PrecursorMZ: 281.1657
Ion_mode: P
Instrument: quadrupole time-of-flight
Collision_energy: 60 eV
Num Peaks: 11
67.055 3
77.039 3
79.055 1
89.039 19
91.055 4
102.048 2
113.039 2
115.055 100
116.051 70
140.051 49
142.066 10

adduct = [M+H-H2O]+
neutral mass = 298.1681
diagnostic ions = 77.039 = phenyl
formula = C18H22N2O2
groups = amide, alcohol, nitrile, benzene ring
smiles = C1CC1(C(=O)N1CCCC(C)(O)CC1)c1ccc(C#N)cc1
